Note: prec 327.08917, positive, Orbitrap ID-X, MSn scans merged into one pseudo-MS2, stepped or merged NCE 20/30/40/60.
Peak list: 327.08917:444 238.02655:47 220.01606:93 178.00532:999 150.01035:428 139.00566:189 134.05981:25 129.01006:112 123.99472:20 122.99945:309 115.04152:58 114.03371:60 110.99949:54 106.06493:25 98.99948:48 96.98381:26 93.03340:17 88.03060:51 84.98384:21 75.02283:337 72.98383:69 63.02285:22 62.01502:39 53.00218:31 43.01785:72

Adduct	[M+H]+
Formula	C18H15ClN2O2
Smiles	Cc1onc(-c2ccccc2Cl)c1C(=O)N(C)c1ccccc1
